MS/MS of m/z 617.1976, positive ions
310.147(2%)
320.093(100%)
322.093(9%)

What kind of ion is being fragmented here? [2M+Na]+. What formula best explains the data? C14H19NO4S. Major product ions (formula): 320.093 C14H19NNaO4S+. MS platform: Bruker timsTOF Pro 2. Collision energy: stepped 20/40/60 eV. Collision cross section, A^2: 233.0.
